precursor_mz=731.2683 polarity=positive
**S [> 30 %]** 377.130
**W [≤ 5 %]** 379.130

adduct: [2M+Na]+
formula: C20H22N2O2S
instrument: Bruker timsTOF Pro 2
collision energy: 20/40/60 eV combined
ccs: 264.0
